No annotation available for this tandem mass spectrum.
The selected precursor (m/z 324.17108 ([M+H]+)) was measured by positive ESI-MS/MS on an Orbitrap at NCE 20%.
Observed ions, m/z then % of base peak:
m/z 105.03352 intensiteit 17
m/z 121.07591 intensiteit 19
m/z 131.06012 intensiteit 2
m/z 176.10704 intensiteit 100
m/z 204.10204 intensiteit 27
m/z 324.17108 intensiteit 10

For [M+H]+ the neutral molecule weighs 324.17108 - 1.0073 = 323.1638.
5 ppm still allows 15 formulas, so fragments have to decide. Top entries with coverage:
C19H21N3O2 +1.3 ppm, 100%
C16H22FN3O3 -2.2 ppm, 100%
C9H19F2N9O2 +2.6 ppm, 89%
Tie-break: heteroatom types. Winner C19H21N3O2 (+1.3 ppm, RDBE 11); runner-up C16H22FN3O3 needs more element kinds.
Observed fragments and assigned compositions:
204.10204 C12H14NO2+, loss of C7H8N2
176.10704 C11H14NO+, loss of C8H8N2O
121.07591 C7H9N2+, loss of C12H13NO2
105.03352 C7H5O+, loss of C12H17N3O; benzoyl
Explained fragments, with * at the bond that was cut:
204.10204 *C(=O)C(NC(=O)c1ccccc1)C(C)C
176.10704 *C(NC(=O)c1ccccc1)C(C)C
121.07591 *NN=Cc1ccccc1
105.03352 *C(=O)c1ccccc1
Annotation: CC(C)C(NC(=O)c1ccccc1)C(=O)NN=Cc1ccccc1, C19H21N3O2
